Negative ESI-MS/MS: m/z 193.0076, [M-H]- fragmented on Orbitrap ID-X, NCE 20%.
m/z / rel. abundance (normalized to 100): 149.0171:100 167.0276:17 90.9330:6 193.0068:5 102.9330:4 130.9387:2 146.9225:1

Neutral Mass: 194.0150
Formula: C8H6N2O2S
Groups: carboxylic acid, thiophene, pyrimidine
Smiles: c1(C(=O)O)ncnc2c(C)csc12
Name: 7-methylthieno[3,2-d]pyrimidine-4-carboxylic acid
